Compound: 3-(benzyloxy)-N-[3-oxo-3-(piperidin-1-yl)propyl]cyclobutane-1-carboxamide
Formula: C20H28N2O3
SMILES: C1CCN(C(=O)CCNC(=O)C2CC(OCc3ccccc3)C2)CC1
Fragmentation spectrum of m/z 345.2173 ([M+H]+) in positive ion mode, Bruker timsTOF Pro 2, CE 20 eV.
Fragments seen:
peak 345.218 72 C20H29N2O3+, peak 260.129 100 C15H18NO3+, peak 247.181 3 C15H23N2O+, peak 237.160 16 C13H21N2O2+, peak 218.118 3 C13H16NO2+, peak 189.092 3 C12H13O2+, peak 162.092 2 C10H12NO+, peak 157.134 9 C8H17N2O+, peak 140.108 17 C8H14NO+, peak 91.055 16 C7H7+, peak 86.098 36 C5H12N+
